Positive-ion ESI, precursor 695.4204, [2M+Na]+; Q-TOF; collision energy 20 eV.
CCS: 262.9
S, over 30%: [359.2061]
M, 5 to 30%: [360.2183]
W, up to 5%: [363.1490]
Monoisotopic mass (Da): 336.2161. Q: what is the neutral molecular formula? C17H28N4O3.
